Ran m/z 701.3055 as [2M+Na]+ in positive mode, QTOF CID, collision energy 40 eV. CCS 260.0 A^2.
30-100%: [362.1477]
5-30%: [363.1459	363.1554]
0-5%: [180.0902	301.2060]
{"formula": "C19H21N3O3", "fragments": "362.1477 C19H21N3NaO3+"}
